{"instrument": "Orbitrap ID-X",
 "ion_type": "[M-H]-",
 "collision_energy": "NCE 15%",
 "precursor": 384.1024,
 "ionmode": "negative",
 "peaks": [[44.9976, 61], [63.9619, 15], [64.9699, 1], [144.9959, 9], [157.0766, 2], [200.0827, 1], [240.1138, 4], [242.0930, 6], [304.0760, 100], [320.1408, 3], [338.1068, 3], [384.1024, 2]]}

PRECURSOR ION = C19H18N3O4S-
FRAGMENTS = 304.0760 C14H14N3O3S-; 240.1138 C14H14N3O-; 144.9959 C5H5O3S-; 63.9619 O2S-
FORMULA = C19H19N3O4S
RDBE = 12
SMILES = Cn1nc(-c2ccccc2)cc1C(=O)N1CC(S(=O)(=O)Cc2ccco2)C1
